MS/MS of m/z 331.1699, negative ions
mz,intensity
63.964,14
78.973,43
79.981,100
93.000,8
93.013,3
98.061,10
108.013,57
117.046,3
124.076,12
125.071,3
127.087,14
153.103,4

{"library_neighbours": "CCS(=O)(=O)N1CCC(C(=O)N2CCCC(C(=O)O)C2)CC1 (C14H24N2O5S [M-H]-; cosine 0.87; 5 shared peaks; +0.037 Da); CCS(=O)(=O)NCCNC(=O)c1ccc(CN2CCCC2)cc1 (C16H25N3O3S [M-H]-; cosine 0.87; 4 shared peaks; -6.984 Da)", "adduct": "[M-H]-", "formula": "C15H28N2O4S", "smiles": "CCS(=O)(=O)N1CCC(C(=O)NC2CCOC(C)(C)C2)CC1", "name": "N-(2,2-dimethyloxan-4-yl)-1-(ethanesulfonyl)piperidine-4-carboxamide", "instrument": "Bruker timsTOF Pro 2", "collision_energy": "60 eV", "ccs": "182.3"}
